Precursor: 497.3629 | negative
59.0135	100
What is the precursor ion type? [M-H]-. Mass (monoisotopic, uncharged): 498.3709. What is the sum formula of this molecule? C32H50O4. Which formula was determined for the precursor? C32H49O4-. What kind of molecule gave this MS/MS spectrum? Lipids and lipid-like molecules > Prenol lipids > Triterpenoids. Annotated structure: CC(=O)OC1CCC2(C)C(CCC3(C)C2CC=C2C4C(C)C(C)CCC4(C)CCC23C)C1(C)C(=O)O. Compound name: 3-Acetyl-beta-boswellic acid. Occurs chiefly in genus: Boswellia. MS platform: Orbitrap ID-X. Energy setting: NCE 20.
